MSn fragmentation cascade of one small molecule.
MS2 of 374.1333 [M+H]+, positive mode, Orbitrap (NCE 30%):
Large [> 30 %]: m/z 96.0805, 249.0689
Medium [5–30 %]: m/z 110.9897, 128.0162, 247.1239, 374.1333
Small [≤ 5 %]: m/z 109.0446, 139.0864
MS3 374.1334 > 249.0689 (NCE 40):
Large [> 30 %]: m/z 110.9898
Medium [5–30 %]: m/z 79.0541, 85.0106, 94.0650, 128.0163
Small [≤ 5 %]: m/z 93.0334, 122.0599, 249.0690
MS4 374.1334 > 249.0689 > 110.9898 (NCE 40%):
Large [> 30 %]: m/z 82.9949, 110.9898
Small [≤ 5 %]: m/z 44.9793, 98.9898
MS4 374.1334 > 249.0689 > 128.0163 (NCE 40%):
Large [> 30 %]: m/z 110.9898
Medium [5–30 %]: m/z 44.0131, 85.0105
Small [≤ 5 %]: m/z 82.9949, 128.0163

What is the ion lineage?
C19H21FN3O2S+ -(C7H8FN)-> C12H13N2O2S+ -(C7H10N2O)-> C5H3OS+
C19H21FN3O2S+ -(C7H8FN)-> C12H13N2O2S+ -(C7H7NO)-> C5H6NOS+
Question: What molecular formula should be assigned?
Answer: C19H20FN3O2S
Question: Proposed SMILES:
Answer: O=C(NC1CC2CC1N(C(=O)NCc1cccc(F)c1)C2)c1cccs1
Question: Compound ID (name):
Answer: N-[(3-FLUOROPHENYL)METHYL]-6-(THIOPHENE-2-AMIDO)-2-AZABICYCLO[2.2.1]HEPTANE-2-CARBOXAMIDE
